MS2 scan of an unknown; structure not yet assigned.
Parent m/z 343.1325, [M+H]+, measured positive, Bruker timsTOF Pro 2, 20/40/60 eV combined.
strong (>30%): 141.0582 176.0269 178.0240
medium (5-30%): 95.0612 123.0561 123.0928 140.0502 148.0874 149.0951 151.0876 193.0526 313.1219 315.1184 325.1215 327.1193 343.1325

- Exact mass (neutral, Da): 342.1247
- Dominant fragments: 325.1215 C18H18ClN4+; 313.1219 C17H18ClN4+; 176.0269 C10H7ClN+; 148.0874 C8H10N3+; 141.0582 C10H7N+; 123.0928 C7H11N2+; 123.0561 C6H7N2O+; 95.0612 C5H7N2+
- Deduce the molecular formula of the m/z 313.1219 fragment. C17H18ClN4+
- So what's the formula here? C18H19ClN4O
- how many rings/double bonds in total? 11
- What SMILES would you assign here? Cn1nccc1C1OCCC1NCc1cc(Cl)cc2cccnc12
- Identity: (2S,3S)-N-[(6-chloroquinolin-8-yl)methyl]-2-(1-methyl-1H-pyrazol-5-yl)oxolan-3-amine
